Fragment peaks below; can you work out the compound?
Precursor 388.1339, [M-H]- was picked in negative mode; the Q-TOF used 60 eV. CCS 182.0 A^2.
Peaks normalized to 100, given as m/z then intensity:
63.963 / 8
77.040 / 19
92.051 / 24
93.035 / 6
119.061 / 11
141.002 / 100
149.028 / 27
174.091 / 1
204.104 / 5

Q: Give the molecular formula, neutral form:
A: C19H23N3O4S
Q: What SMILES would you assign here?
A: c1ccccc1S(=O)(=O)C1(C(=O)NC2CCCc3cn[nH]c32)CCOCC1
Q: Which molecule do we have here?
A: 4-(benzenesulfonyl)-N-(4,5,6,7-tetrahydro-1H-indazol-7-yl)oxane-4-carboxamide
